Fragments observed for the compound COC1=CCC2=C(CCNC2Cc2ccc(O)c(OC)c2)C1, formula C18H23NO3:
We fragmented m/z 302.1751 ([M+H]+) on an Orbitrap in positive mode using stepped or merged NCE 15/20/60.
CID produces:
LARGE, over 30%: m/z 91.054 [C7H7+] 137.059 [C8H9O2+] 151.075 [C9H11O2+] 273.148 [C17H21O3+] 285.149 [C18H21O3+] 302.175 [C18H24NO3+]
MEDIUM, 5 to 30%: m/z 105.069 [C8H9+] 117.070 [C9H9+] 119.049 [C8H7O+] 121.064 [C8H9O+] 122.036 [C7H6O2+] 133.064 [C9H9O+] 135.080 [C9H11O+] 149.096 [C10H13O+] 161.096 [C11H13O+] 164.107 [C10H14NO+] 225.127 [C16H17O+] 253.122 [C17H17O2+]
